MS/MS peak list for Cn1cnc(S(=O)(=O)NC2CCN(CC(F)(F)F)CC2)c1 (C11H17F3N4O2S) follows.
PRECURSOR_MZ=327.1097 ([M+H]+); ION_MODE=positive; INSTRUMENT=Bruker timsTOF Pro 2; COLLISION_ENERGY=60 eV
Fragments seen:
81.0451 40 C4H5N2+
82.0530 48 C4H6N2+
83.0608 61 C4H7N2+
110.0216 92 C3H3F3N+
112.0374 30 C3H5F3N+
138.0529 48 C5H7F3N+
162.0336 100 C4H8N3O2S+
166.0842 30 C7H11F3N+
